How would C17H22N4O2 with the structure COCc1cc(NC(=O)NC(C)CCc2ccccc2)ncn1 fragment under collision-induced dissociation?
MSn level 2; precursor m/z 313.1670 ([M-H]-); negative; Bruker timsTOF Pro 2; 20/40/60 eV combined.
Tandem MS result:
107.0493 16; 108.0575 24 (C5H6N3-); 138.0675 100 (C6H8N3O-)
